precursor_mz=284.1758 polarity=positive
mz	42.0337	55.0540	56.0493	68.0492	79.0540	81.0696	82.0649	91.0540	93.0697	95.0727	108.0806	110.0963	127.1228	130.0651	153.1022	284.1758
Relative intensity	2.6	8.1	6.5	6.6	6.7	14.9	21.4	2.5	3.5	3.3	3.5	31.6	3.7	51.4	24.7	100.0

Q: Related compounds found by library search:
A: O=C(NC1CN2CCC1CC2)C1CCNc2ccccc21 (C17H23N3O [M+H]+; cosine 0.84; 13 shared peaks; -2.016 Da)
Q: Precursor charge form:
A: [M+H]+
Q: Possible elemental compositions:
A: C17H21N3O (+0.2 ppm), C9H23ClFN7 (-0.8 ppm), C7H19F2N9O (+1.6 ppm), C9H25N5O3S (+2.5 ppm), C14H22FN3O2 (-3.8 ppm); 6 CHNOPSFCl formulas within 5 ppm
Q: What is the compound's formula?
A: C17H21N3O
Q: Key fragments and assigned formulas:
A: 153.1022 C8H13N2O+, 130.0651 C9H8N+, 110.0963 C7H12N+, 82.0649 C5H8N+, 81.0696 C6H9+
Q: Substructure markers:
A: 130.0651 = indolylmethyl (quinolinium)
Q: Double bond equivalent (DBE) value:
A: 9
Q: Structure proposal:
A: O=C(Cc1c[nH]c2ccccc12)NC1CN2CCC1CC2
Q: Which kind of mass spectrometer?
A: Orbitrap ID-X
Q: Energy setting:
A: merged NCE 20/30/60
